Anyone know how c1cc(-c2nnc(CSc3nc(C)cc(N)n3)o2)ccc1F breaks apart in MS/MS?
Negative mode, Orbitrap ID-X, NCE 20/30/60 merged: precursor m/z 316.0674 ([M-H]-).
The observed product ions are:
41.998 ... 23
57.975 ... 11
106.041 ... 100 C5H4N3-
138.035 ... 21
162.036 ... 11 C9H5FNO-
163.030 ... 14
177.024 ... 10 C7H5N4S-
178.032 ... 14 C7H6N4S-
316.067 ... 77 C14H11FN5OS-
